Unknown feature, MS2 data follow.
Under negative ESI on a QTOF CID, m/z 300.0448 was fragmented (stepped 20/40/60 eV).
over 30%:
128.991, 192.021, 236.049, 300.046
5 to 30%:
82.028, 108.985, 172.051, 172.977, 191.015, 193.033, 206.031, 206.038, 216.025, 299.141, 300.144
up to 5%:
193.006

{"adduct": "[M-H]-", "formula": "C13H13ClFNO4", "smiles": "O=C(O)CC1CN(C(=O)c2ccc(Cl)cc2F)CCO1"}
